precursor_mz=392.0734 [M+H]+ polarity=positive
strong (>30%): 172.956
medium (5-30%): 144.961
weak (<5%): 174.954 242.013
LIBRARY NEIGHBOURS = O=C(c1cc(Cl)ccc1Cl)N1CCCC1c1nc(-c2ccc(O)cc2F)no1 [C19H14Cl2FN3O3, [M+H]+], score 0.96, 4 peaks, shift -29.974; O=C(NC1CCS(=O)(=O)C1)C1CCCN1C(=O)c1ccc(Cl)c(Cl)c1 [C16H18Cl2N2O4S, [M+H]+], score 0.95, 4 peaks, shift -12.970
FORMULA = C19H16Cl2FN3O
FRAGMENTS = 172.956 C7H3Cl2O+; 144.961 C6H3Cl2+
GROUPS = amide; tertiary amine; nitrile; benzene ring; piperazine; aryl fluoride; aryl chloride
SMILES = N#Cc1ccc(F)cc1CN1CCN(C(=O)c2cccc(Cl)c2Cl)CC1
INSTRUMENT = Bruker timsTOF Pro 2
COLLISION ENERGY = 40 eV
CCS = 190.8
